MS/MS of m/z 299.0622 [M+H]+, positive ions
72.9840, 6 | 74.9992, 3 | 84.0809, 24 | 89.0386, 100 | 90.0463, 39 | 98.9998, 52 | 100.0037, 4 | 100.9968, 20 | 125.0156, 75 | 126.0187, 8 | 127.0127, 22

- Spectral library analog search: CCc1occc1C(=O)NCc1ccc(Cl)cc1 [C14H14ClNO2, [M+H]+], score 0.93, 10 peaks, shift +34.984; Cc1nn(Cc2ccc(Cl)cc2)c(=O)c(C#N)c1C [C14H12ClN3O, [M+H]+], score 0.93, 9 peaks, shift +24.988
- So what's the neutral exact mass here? 298.0543
- Molecular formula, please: C13H15ClN2O2S
- Key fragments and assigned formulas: 125.0156 C7H6Cl+, 90.0463 C7H6+, 89.0386 C7H5+, 84.0809 C5H10N+
- What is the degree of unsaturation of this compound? 7
- Substructure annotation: nitrile, sulfonamide, benzene ring, aryl chloride
- Please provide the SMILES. Cc1ccc(Cl)c(S(=O)(=O)N(C)C2(C#N)CCC2)c1
- Name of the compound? 2-chloro-N-(1-cyanocyclobutyl)-N,5-dimethylbenzene-1-sulfonamide
- Which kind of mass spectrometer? Bruker timsTOF Pro 2
- Which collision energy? 60 eV
- CCS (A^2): 172.2
